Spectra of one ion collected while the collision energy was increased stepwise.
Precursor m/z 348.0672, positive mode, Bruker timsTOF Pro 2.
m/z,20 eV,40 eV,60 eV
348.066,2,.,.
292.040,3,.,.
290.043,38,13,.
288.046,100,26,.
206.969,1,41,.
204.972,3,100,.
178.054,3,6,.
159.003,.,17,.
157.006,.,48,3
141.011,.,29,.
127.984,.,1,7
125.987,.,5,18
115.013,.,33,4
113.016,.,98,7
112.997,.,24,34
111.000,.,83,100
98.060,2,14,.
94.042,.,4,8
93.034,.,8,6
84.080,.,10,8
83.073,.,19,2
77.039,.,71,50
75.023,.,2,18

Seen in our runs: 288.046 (C12H15ClNO3S+) tops the low-energy scan, 111.000 (C6H4Cl+) tops the high-energy scan.
{"adduct": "[M+H]+", "fragments": "288.046 C12H15ClNO3S+; 204.972 C7H6ClO3S+; 141.011 C7H6ClO+; 113.016 C6H6Cl+; 111.000 C6H4Cl+; 98.060 C5H8NO+; 83.073 C5H9N+; 77.039 C6H5+", "formula": "C14H18ClNO5S", "smiles": "C1CCCC(C(=O)OC)N1S(=O)(=O)c1cc(Cl)ccc1OC"}
